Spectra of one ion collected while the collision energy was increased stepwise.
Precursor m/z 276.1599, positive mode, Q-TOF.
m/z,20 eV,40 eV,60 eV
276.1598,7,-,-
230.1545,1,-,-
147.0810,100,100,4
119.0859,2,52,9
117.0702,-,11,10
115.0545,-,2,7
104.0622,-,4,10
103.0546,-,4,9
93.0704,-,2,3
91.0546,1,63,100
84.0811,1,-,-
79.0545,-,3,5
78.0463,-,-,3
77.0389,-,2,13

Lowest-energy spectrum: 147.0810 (C10H11O+) on top. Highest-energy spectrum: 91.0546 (C7H7+) on top.
{"adduct": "[M+H]+", "fragments": "147.0810 C10H11O+; 119.0859 C9H11+; 117.0702 C9H9+; 104.0622 C8H8+; 91.0546 C7H7+; 77.0389 C6H5+", "formula": "C16H21NO3", "smiles": "c1ccc(C(=O)NC(CC2CC2)C(=O)O)cc1C(C)C"}
